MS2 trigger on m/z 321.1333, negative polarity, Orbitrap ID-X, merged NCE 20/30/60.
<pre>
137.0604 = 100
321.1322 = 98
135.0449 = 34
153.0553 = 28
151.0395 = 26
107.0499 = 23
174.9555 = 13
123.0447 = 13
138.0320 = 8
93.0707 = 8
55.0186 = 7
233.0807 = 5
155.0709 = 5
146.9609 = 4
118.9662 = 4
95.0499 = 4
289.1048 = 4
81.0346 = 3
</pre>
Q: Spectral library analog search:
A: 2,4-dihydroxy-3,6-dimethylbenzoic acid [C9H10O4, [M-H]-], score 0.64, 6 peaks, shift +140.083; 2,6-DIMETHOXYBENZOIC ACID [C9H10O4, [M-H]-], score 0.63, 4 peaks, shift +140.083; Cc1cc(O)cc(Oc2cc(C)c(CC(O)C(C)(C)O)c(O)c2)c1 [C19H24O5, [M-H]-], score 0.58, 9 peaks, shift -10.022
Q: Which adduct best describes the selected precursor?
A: [M-H]-
Q: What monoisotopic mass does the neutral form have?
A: 322.1416
Q: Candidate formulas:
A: C11H23FN6S2 (-1.2 ppm), C17H22O6 (-3.3 ppm), C15H21F3O4 (+4.3 ppm), C21H22OS (+4.5 ppm); 18 CHNOPSFCl formulas within 5 ppm
Q: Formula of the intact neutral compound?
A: C17H22O6
Q: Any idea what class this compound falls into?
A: Xylenes
Q: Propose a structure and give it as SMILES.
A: COC1(C)C(O)C(=O)C(C)=C(Oc2cc(C)cc(O)c2C)C1O
